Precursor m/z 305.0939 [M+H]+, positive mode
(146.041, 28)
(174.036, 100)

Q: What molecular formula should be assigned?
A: C15H13FN2O4
Q: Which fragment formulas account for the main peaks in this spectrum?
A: 174.036 C10H5FNO+, 146.041 C9H5FN+
Q: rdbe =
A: 10
Q: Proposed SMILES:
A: c1cnc2c(C(=O)N3CCOCC3C(=O)O)cc(F)cc2c1
Q: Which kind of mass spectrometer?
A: Bruker timsTOF Pro 2
Q: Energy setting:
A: 40 eV
Q: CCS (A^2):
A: 162.6
